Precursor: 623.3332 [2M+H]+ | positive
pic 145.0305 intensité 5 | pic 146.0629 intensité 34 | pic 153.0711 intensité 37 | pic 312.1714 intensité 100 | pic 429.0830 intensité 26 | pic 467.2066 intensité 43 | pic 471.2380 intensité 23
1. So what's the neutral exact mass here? 311.1634
2. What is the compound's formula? C18H21N3O2
3. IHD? 10
4. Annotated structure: Cc1noc(C)c1C(C)CNC(=O)c1cc2c(C)cccn2c1
5. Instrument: Bruker timsTOF Pro 2
6. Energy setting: 40 eV
7. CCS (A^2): 236.1
